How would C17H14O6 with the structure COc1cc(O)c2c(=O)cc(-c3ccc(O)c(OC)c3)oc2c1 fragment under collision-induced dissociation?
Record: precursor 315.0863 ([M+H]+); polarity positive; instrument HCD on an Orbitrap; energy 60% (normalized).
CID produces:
mz,intensity,formula
153.0180,3,C7H5O4+
242.0574,11,C14H10O4+
253.0494,3,C15H9O4+
254.0573,13,C15H10O4+
269.0445,2,C15H9O5+
270.0525,5,C15H10O5+
271.0603,32,C15H11O5+
286.0474,2,C15H10O6+
297.0397,4,
299.0551,100,C16H11O6+
300.0630,2,C16H12O6+
315.0869,2,C17H15O6+
